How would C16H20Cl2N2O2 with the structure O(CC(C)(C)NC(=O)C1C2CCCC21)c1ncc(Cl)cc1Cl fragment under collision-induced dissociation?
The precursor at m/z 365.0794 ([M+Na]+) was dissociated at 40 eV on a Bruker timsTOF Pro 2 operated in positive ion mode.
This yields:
180.139 (100.0) 109.067 (14.3) 81.071 (8.0)
108.081 (5.4) 126.094 (2.1)
Collision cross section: 190.5
